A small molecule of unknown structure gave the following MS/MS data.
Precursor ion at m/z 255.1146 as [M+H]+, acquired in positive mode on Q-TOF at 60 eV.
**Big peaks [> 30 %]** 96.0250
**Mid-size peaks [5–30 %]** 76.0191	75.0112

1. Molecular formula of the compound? C12H15FN2O3
2. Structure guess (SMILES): C1C(OC)CN(C(=O)c2ccc(F)cn2)C1CO
